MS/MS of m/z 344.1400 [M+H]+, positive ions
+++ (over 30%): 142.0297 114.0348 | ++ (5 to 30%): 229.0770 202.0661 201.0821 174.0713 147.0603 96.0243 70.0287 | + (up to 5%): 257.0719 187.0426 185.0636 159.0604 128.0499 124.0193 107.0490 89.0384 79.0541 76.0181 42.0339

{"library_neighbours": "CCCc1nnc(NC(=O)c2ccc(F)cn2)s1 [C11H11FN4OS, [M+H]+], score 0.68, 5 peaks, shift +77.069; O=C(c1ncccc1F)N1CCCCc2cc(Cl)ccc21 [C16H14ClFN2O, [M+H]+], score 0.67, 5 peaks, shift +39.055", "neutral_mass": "343.1332", "candidate_formulas": "C18H18FN3O3 (-1.4 ppm), C9H20F2N7O3P (-1.8 ppm), C13H21N5O4S (+3.8 ppm); 32 CHNOPSFCl formulas within 5 ppm", "formula": "C18H18FN3O3", "fragments": "229.0770 C13H10FN2O+, 201.0821 C12H10FN2+, 124.0193 C6H3FNO+, 96.0243 C5H3FN+, 70.0287 C3H4NO+", "smiles": "Cc1ccc(NC(=O)c2ccc(F)cn2)cc1C(=O)N1CCOCC1", "instrument": "Orbitrap ID-X", "collision_energy": "NCE 60"}
